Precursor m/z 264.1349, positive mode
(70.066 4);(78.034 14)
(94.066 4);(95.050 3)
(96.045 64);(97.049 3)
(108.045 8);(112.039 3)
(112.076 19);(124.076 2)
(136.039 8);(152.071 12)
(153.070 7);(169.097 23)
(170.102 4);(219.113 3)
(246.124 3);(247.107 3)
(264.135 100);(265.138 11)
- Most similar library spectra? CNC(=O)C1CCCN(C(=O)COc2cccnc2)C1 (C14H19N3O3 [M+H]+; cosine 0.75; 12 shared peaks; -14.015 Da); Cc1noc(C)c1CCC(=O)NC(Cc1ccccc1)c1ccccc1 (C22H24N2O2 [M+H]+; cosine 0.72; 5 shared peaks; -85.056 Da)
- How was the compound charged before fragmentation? [M+H]+
- What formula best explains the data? C13H17N3O3
- Write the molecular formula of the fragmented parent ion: C13H18N3O3+
- Major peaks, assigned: 169.097 C8H13N2O2+; 152.071 C8H10NO2+; 112.076 C6H10NO+; 96.045 C5H6NO+; 78.034 C5H4N+
- Moieties: amide; lactam; pyridine
- Tentative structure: CC1NC(=O)CCC1NC(=O)COc1cccnc1
- Which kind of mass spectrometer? Bruker timsTOF Pro 2
- Energy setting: 20/40/60 eV combined
- CCS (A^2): 153.8
